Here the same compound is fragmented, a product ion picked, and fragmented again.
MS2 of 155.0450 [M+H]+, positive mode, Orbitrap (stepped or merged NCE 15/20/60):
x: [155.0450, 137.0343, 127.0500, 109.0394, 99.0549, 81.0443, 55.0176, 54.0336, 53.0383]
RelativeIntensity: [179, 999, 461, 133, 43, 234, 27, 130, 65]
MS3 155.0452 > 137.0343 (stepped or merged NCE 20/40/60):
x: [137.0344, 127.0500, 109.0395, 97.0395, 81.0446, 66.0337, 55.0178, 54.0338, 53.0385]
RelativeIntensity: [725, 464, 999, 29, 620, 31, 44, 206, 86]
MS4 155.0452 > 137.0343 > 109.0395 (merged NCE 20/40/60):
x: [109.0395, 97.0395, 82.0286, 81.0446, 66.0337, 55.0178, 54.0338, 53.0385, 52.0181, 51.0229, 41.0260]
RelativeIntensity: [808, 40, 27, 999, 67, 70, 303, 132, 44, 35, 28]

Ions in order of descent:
C6H7N2O3+ -(H2O)-> C6H5N2O2+ -(CO)-> C5H5N2O+
State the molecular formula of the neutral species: C6H6N2O3. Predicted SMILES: O=C(O)Cc1ccn[nH]c1=O.
